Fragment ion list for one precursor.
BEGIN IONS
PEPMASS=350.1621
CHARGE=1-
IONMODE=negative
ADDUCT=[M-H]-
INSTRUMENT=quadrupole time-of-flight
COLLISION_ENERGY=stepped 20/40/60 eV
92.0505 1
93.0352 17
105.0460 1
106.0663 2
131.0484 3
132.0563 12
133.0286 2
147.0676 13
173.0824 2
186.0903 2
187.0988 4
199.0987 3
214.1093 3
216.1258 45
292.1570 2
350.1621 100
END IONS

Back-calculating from [M-H]-, 350.1621 + 1.0073 yields a neutral mass of 351.1694 Da.
Elemental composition C19H21N5O2 (-0.4 ppm, RDBE 12), picked from 36 formulas within 10 ppm.
Which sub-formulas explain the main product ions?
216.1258 C11H14N5-, loss of C8H6O2
199.0987 C11H11N4-, loss of C8H9NO2
187.0988 C10H11N4-, loss of C9H9NO2
147.0676 C7H7N4-, loss of C12H13NO2
132.0563 C7H6N3-, loss of C12H14N2O2
93.0352 C6H5O-, loss of C13H15N5O
Pieces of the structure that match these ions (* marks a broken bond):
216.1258 *N1CCC(Nc2ccc3nc(C)cn3n2)C1
199.0987 *CCC(C*)Nc1ccc2nc(C)cn2n1
147.0676 *Nc1ccc2nc(C)cn2n1
132.0563 *c1ccc2nc(C)cn2n1
The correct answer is 1-[3-({2-methylimidazo[1,2-b]pyridazin-6-yl}amino)pyrrolidin-1-yl]-2-phenoxyethan-1-one, C19H21N5O2, SMILES c1cccc(OCC(=O)N2CCC(Nc3ccc4nc(C)cn4n3)C2)c1.
